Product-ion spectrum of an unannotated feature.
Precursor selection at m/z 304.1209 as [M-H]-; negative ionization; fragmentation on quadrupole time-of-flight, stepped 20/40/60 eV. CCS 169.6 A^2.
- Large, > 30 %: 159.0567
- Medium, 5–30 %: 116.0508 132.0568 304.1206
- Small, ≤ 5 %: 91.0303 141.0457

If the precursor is [M-H]-, then M = 304.1209 + 1.0073 = 305.1282 Da.
30 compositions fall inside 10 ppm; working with C17H15N5O (+1.7 ppm; RDBE 13).
Annotated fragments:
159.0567 C9H7N2O-, loss of C8H7N3
132.0568 C7H6N3-, loss of C10H8N2O
116.0508 C8H6N-, loss of C9H8N4O
Explained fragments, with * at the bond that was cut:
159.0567 *NC(=O)c1cc2ccccc2[nH]1
132.0568 *Cc1nnc2ccccn12
116.0508 *c1cc2ccccc2[nH]1
The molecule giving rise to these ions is O=C(NCCc1nnc2ccccn12)c1cc2ccccc2[nH]1 (C17H15N5O).
